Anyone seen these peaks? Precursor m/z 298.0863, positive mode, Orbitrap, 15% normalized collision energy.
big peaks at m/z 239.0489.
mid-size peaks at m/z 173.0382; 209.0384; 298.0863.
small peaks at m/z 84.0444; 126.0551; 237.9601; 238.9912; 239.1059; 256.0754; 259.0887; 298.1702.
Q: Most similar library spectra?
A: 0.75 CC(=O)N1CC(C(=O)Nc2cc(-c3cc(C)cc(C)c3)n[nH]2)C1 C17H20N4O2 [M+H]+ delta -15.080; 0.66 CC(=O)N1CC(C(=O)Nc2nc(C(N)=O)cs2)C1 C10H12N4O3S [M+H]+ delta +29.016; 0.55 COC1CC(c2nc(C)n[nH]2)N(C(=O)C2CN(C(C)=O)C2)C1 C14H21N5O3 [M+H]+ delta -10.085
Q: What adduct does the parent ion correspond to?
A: [M+H]+
Q: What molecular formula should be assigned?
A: C12H15N3O4S
Q: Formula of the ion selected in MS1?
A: C12H16N3O4S+
Q: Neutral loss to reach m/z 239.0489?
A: C2H5NO
Q: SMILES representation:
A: O1CC(O)(c2cnc(NC(=O)C3CN(C(C)=O)C3)s2)C1
